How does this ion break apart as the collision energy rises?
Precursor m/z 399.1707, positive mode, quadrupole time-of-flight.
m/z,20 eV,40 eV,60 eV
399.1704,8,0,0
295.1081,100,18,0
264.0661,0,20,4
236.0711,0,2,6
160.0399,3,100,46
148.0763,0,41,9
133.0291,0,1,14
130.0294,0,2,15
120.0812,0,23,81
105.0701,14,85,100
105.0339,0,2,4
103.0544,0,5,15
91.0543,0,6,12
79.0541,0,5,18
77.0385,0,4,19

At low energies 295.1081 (C17H15N2O3+) dominates the spectrum; 105.0701 (C8H9+) does so at high energies.
Adduct: [M+H]+
Fragments: 295.1081 C17H15N2O3+; 264.0661 C16H10NO3+; 160.0399 C9H6NO2+; 148.0763 C9H10NO+; 133.0291 C8H5O2+; 130.0294 C8H4NO+; 120.0812 C8H10N+; 105.0701 C8H9+
Formula: C25H22N2O3
Smiles: CC(c1ccccc1)N(C)C(=O)c1ccc(CN2C(=O)c3ccccc3C2=O)cc1
